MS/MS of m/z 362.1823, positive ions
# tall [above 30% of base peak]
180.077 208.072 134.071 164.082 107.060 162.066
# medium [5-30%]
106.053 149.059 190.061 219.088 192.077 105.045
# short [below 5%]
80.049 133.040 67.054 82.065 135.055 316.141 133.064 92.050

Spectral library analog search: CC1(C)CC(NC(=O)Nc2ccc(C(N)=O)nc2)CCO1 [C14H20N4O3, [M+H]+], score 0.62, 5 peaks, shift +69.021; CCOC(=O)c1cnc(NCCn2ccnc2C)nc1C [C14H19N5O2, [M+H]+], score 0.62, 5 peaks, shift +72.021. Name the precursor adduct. [M+H]+. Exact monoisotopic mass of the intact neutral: 361.1750. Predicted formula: C17H23N5O4. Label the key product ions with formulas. 219.088 C10H11N4O2+; 190.061 C9H8N3O2+; 164.082 C8H10N3O+; 162.066 C8H8N3O+; 149.059 C7H7N3O+; 134.071 C7H8N3+; 107.060 C6H7N2+; 106.053 C6H6N2+. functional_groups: amide; carbamate; pyridine; piperidine; pyrazole. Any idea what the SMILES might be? O=C(c1cc(C)nc2c1c(=O)[nH]n2C)N1CCC(NC(=O)OCC)CC1. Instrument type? Orbitrap ID-X. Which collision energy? NCE 60%.
